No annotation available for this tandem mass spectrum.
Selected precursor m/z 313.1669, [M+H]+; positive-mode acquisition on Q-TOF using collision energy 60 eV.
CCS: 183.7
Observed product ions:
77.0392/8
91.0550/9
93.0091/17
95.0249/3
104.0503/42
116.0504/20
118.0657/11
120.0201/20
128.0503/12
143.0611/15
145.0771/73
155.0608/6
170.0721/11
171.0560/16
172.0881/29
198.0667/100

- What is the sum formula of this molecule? C17H20N4O2
- Enter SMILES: O=C(Nc1cnc(-c2ccccc2)nc1)NC1CCCOCC1
